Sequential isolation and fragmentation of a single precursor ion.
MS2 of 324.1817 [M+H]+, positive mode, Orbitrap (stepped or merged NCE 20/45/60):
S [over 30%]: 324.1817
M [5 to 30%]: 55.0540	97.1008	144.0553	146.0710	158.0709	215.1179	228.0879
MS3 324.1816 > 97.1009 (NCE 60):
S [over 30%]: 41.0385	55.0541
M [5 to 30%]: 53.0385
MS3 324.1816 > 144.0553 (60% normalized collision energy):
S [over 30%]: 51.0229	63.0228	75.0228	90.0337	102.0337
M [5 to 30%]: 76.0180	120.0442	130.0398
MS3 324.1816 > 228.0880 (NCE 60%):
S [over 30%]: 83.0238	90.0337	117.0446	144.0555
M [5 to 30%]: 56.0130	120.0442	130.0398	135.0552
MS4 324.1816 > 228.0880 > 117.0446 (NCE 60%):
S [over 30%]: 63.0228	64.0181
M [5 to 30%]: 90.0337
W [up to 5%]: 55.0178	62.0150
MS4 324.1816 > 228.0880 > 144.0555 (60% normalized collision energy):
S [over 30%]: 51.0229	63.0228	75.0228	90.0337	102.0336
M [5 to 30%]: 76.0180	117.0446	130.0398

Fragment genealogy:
C18H22N5O+ -(C11H9N5O)-> C7H13+
C18H22N5O+ -(C10H16N2O)-> C8H6N3+
C18H22N5O+ -(C7H12)-> C11H10N5O+ -(C3H4N2O)-> C8H6N3+
- MolecularFormula: C18H21N5O
- Which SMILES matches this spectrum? Cc1nnc(-c2nnc(NCC3CCCCC3)c3ccccc23)o1
- Record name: N-(CYCLOHEXYLMETHYL)-4-(5-METHYL-1,3,4-OXADIAZOL-2-YL)PHTHALAZIN-1-AMINE
